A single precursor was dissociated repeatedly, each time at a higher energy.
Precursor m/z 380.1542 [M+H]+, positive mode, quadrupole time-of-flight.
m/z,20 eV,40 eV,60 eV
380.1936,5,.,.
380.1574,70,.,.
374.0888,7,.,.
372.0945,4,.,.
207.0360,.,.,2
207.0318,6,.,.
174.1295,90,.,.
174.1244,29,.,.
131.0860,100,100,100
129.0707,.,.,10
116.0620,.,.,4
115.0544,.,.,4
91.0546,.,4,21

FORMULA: C20H21N5OS
SMILES: CN(Cc1nnc2n(C)c(=O)c3sccc3n12)C1CCCc2ccccc21
